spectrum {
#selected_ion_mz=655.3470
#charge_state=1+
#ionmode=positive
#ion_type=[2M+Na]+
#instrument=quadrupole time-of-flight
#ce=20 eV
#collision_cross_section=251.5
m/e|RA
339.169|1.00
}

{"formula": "C18H24N2O3", "precursor_ion": "C36H48N4NaO6+", "fragments": "339.169 C18H24N2NaO3+"}
